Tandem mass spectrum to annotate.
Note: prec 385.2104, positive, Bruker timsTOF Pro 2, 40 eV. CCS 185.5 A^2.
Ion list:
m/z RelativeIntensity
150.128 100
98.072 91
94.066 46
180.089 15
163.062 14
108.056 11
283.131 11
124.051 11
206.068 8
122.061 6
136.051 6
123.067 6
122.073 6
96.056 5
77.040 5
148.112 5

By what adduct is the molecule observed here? [M+H]+. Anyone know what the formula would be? C18H24N8O2. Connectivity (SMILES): CC(C)Cn1nnc2c1CC(c1nc(CC(=O)Nc3ccn(C)n3)no1)CC2.
